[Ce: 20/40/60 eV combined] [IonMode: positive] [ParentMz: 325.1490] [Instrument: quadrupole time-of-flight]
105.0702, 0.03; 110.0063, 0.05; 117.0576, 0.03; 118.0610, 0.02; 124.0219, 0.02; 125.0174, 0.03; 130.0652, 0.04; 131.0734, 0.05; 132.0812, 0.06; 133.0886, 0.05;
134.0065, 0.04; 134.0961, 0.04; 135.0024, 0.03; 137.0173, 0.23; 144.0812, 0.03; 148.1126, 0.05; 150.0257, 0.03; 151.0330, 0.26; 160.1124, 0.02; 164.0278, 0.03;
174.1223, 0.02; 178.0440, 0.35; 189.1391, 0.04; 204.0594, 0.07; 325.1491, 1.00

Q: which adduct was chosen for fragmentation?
[M+H]+
Which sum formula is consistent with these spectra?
C18H20N4S
Compound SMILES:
C1CN(c2ncnc3sccc23)CCN1c1cccc(C)c1C
